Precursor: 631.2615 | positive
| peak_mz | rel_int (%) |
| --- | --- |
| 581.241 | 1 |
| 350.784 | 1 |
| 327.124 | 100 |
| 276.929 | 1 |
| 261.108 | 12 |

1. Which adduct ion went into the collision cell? [2M+Na]+
2. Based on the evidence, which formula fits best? C15H20N4OS
3. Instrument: Bruker timsTOF Pro 2
4. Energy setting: 60 eV
5. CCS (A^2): 260.9
